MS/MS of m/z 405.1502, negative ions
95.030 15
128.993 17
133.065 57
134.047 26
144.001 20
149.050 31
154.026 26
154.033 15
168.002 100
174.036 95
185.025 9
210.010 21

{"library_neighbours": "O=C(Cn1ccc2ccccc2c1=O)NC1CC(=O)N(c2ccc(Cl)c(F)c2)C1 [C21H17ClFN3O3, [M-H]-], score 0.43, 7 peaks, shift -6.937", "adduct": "[M-H]-", "candidate_formulas": "C20H24ClFN4O2 (+0.7 ppm), C19H32FO2PS2 (+2.3 ppm), C18H18N10O2 (-9.7 ppm); 154 CHNOPSFCl formulas within 10 ppm", "formula": "C20H24ClFN4O2", "rdbe": "10", "groups": "amide, lactam, benzene ring, pyrazole, aryl fluoride, aryl chloride", "smiles": "c1(Cl)ccc(N2CC(NC(=O)Cc3c(C)nn(C(C)C)c3C)CC2=O)cc1F", "instrument": "Bruker timsTOF Pro 2", "collision_energy": "60 eV", "ccs": "201.5"}
